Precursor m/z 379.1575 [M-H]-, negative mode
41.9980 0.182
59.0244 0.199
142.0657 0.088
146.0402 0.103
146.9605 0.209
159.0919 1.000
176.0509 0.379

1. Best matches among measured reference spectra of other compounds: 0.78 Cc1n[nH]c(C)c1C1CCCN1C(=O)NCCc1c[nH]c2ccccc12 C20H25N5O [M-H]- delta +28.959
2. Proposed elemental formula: C21H21FN4O2
3. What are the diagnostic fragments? 41.9980 = cyanate
4. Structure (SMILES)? O=C(NCCc1c[nH]c2ccccc12)NC1CC(=O)N(c2ccc(F)cc2)C1
5. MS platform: Orbitrap ID-X
6. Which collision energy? 60% (normalized)
